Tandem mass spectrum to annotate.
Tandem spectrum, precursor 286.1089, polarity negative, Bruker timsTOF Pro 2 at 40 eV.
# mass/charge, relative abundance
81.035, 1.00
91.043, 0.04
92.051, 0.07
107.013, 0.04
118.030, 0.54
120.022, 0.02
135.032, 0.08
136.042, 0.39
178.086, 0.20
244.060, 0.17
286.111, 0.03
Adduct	[M-H]-
Formula	C16H17NO4
Smiles	Cc1ccc(C(=O)Nc2ccc(C(=O)OC(C)C)cc2)o1
